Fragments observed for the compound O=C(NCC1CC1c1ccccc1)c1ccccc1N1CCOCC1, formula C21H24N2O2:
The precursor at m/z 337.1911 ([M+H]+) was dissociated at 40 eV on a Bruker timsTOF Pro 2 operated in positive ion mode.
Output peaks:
up to 5%: [77.039 [C6H5+]]
5 to 30%: [105.034 [C7H5O+] 91.055 [C7H7+] 172.077 [C11H10NO+] 131.086 [C10H11+] 118.065 [C8H8N+] 117.070 [C9H9+] 117.058 [C8H7N+] 143.073 [C10H9N+] 115.055 [C9H7+] 134.097 [C9H12N+] 132.045 [C8H6NO+] 73.029 128.051 [C9H6N+] 162.092 [C10H12NO+]]
over 30%: [144.081 [C10H10N+] 160.076 [C10H10NO+] 190.087 [C11H12NO2+] 132.082 [C9H10N+] 146.061 [C9H8NO+]]
CCS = 182.4
